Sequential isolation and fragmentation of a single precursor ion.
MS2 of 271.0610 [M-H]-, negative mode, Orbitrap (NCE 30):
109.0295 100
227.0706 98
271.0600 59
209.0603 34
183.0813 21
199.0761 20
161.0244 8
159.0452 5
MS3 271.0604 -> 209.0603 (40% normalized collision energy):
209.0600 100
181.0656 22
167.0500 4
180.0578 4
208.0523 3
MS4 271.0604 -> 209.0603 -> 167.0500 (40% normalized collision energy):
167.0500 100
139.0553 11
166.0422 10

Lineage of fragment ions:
C15H11O5- -(CH2O3)-> C14H9O2- -(C2H2O)-> C12H7O-
What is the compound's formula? C15H12O5. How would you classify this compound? Benzofurans / Benzofuranones. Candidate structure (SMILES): Cc1cc(O)c2c(c1)C(=O)OC2c1c(O)cccc1O.
